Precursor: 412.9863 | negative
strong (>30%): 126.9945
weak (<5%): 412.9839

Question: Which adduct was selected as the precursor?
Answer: [M-H]-
Question: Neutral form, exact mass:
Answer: 413.9933
Question: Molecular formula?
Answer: C16H15ClN2O3S3
Question: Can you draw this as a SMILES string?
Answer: CSc1nc2ccc(S(=O)(=O)NCCOc3ccc(Cl)cc3)cc2s1
Question: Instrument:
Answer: Orbitrap ID-X
Question: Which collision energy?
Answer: stepped or merged NCE 15/20/60
